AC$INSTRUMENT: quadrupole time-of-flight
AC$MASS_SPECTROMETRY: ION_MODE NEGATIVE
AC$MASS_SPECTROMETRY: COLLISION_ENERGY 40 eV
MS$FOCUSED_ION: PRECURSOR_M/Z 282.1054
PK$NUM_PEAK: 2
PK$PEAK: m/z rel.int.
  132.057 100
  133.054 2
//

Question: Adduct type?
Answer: [M-H]-
Question: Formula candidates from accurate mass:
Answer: C16H14FN3O (+2.1 ppm), C8H18FN5O3S (+4.4 ppm), C19H13N3 (+6.1 ppm), C11H23ClNO3P (+8.0 ppm); 22 CHNOPSFCl formulas within 10 ppm
Question: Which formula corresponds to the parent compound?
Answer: C16H14FN3O
Question: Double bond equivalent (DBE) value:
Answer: 11
Question: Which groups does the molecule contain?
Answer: amide; benzene ring; imidazole; aryl fluoride
Question: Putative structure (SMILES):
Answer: O=C(CCc1ccccc1F)Nc1nc2ccccc2[nH]1
Question: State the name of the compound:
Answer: N-(1H-1,3-benzodiazol-2-yl)-3-(2-fluorophenyl)propanamide
